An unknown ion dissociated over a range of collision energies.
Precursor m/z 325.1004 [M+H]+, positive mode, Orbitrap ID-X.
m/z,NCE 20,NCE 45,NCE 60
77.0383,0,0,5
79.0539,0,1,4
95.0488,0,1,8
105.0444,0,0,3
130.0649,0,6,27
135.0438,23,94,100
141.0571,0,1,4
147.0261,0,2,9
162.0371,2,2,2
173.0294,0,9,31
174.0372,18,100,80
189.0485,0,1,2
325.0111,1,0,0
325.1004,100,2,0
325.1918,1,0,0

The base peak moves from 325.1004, C18H17N2O2S+, at the lowest energy to 135.0438, C8H7O2+, at the highest.
{"formula": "C18H16N2O2S", "smiles": "COc1ccccc1C(=O)NCc1cccnc1-c1cccs1"}
